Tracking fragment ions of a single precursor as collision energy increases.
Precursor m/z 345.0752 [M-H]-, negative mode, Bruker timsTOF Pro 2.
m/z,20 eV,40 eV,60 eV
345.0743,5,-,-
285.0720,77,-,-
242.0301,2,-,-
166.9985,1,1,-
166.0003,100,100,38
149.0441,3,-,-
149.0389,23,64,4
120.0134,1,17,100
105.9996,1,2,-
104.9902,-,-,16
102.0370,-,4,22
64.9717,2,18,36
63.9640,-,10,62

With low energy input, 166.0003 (C4H8NO2S2-) is the prominent product ion; with high energy input, 120.0134 (C3H6NO2S-) is.
Q: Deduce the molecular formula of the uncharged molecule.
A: C14H19FN2O3S2
Q: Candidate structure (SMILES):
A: O=C(Cc1ccc(F)cc1)NCCS(=O)(=O)N1CCSCC1
